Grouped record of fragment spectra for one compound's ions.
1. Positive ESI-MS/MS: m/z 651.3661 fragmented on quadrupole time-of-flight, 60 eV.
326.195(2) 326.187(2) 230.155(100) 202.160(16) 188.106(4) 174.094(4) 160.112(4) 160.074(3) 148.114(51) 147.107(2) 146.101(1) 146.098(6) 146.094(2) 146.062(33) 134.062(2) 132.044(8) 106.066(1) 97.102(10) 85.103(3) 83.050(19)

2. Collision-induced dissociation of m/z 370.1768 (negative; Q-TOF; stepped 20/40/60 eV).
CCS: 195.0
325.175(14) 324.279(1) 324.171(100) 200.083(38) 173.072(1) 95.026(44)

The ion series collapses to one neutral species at 325.1794 from 651.3661 as [2M+H]+; 325.1786 from 370.1768 as [M+HCOO]-.
Q: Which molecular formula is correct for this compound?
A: C19H23N3O2
Q: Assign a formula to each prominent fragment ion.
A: from the [M+HCOO]- precursor, 324.171 C19H22N3O2-; 200.083 C11H10N3O-; 95.026 C4H3N2O-
Q: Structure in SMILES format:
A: CC1(C)C(C(=O)Nc2cccc(Cn3cccnc3=O)c2)C1(C)C
